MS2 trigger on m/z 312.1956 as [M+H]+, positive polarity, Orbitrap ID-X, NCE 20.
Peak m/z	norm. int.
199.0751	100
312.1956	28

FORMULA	C20H25NO2
PRECURSOR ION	C20H26NO2+
FRAGMENTS	199.0751 C13H11O2+
RDBE	9
SMILES	CCOc1ccc2ccccc2c1C(=O)NC1CCCCCC1
